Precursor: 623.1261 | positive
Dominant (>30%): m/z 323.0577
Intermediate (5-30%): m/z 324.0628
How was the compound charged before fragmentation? [2M+Na]+
Q: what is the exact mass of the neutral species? 300.0677
MolecularFormula: C13H14ClFN2O3
MS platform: Bruker timsTOF Pro 2
CE: 60 eV
CCS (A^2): 241.4
